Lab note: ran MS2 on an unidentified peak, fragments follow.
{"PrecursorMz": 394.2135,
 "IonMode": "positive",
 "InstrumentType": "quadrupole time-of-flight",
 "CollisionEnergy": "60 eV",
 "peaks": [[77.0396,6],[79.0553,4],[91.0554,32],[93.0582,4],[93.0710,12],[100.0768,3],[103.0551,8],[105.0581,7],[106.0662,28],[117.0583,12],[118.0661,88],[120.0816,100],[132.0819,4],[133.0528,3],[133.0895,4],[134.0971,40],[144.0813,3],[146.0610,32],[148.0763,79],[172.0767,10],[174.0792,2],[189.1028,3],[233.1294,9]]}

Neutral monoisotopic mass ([M+H]+): 394.2135 - 1.0073 = 393.2062 Da
Formula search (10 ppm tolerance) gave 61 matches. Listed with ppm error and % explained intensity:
C20H28FN3O4 -0.4 ppm, 100%
C16H27N9OS +0.8 ppm, 100%
C23H27N3O3 +2.5 ppm, 100%
Fragment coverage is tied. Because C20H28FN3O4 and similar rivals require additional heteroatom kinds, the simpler C23H27N3O3 is chosen (+2.5 ppm; RDBE 12).
Peak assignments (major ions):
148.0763 C9H10NO+, loss of C14H18N2O2
134.0971 C9H12N+, loss of C14H16N2O3
120.0816 C8H10N+, loss of C15H18N2O3
118.0661 C8H8N+, loss of C15H20N2O3
91.0554 C7H7+, loss of C16H21N3O3; benzyl/tropylium
For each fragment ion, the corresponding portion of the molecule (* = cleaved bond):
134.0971 *N1c2ccccc2CC1C
120.0816 *CNc1cccc(*)c1C
In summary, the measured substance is Cc1c(NCC(=O)N2c3ccccc3CC2C)cccc1C(=O)N1CCOCC1, of composition C23H27N3O3.
